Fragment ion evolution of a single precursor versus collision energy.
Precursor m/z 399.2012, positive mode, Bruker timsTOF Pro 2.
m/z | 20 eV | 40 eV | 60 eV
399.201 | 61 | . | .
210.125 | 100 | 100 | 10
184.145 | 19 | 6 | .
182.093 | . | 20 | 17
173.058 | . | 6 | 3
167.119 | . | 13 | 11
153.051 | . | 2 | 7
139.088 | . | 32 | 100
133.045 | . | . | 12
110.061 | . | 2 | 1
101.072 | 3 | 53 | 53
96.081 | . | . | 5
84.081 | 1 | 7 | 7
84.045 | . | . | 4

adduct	[M+H]+
formula	C19H25F3N4O2
smiles	O=C(NCc1ccccc1CC(F)(F)F)N1CCC(N2CCCNC2=O)CC1
